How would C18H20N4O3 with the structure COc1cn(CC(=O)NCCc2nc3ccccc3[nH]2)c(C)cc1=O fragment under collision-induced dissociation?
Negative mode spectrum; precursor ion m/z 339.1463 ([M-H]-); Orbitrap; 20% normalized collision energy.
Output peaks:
143.0616 (9, C9H7N2-), 160.0882 (11, C9H10N3-), 195.0777 (4, C9H11N2O3-), 200.0833 (2, C11H10N3O-), 281.1408 (22, C16H17N4O-), 339.1463 (100, C18H19N4O3-)
